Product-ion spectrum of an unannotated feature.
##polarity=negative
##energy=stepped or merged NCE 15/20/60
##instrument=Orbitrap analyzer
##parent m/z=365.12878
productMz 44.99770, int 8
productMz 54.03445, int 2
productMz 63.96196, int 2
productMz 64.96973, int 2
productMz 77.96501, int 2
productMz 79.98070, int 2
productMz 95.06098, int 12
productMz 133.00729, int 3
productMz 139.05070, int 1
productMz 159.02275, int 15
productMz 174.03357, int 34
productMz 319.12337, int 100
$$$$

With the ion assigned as [M+HCOO]-, the free molecule has mass 365.12878 - 44.9982 = 320.1306.
Elemental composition C15H20N4O2S (-0.4 ppm, RDBE 8), picked from 24 formulas within 5 ppm.
Product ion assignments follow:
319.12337 C15H19N4O2S-, loss of formic acid from the adduct (CH2O2)
174.03357 C5H8N3O2S-, loss of C11H13NO2
159.02275 C5H7N2O2S-, loss of C11H14N2O2
95.06098 C5H7N2-, loss of C11H14N2O4S
Fragmentation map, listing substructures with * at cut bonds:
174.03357 *NS(=O)(=O)c1cn(C)nc1C
159.02275 *S(=O)(=O)c1cn(C)nc1C
95.06098 *c1cn(C)nc1C
What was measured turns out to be O=S(=O)(NCC1Cc2ccccc2CN1)c1cn(C)nc1C, i.e. C15H20N4O2S.
